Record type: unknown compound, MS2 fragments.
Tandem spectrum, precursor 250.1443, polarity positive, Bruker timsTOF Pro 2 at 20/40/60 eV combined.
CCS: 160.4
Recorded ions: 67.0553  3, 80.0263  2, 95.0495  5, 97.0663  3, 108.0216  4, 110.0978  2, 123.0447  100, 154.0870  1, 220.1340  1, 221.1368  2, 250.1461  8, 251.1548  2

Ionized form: [M+H-H2O]+
Give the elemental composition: C14H21NO4
Give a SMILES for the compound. CCc1occc1C(=O)N(C)CC1(O)CCOCC1
